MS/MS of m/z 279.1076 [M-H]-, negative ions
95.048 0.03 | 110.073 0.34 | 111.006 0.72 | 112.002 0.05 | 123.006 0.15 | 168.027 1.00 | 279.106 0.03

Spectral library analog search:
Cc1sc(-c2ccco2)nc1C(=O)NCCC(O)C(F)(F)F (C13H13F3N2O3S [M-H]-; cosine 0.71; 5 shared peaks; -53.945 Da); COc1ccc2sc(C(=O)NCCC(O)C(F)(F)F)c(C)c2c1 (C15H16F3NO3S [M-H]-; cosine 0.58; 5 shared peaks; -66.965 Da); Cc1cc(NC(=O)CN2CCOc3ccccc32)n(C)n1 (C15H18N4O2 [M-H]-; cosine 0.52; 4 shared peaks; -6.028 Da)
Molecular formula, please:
C10H15F3N4O2
Write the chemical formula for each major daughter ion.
168.027 C5H5F3NO2-; 111.006 C3H2F3O-; 110.073 C5H8N3-
Mass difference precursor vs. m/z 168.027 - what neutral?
C5H9N3
Common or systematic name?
1-(1,3-dimethyl-1H-pyrazol-5-yl)-3-(4,4,4-trifluoro-3-hydroxybutyl)urea
Give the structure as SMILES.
Cc1cc(NC(=O)NCCC(O)C(F)(F)F)n(C)n1
Which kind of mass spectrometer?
Bruker timsTOF Pro 2
Collision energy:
20 eV
Collision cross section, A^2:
169.5
